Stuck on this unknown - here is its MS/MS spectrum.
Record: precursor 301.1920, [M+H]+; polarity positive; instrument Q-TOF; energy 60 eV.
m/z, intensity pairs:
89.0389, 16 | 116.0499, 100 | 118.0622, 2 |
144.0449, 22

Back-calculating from [M+H]+, 301.1920 - 1.0073 yields a neutral mass of 300.1847 Da.
Against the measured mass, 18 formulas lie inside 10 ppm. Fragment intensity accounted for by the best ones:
C11H24N8S +0.9 ppm, 11%
C18H24N2O2 +3.1 ppm, 98%
C13H25ClN6 +6.0 ppm, 16%
C13H22F2N6 -8.9 ppm, 11%
C18H24N2O2 is favoured by the fragmentation data (+3.1 ppm; RDBE 8).
Peak-by-peak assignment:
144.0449 C9H6NO+, loss of C9H19NO
116.0499 C8H6N+, loss of C10H19NO2
Bond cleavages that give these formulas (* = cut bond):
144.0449 *C(=O)c1ccc2cc[nH]c2c1
116.0499 *c1ccc2cc[nH]c2c1
Verdict: CC(C)CC1(CO)CCCN1C(=O)c1ccc2cc[nH]c2c1 (formula C18H24N2O2).
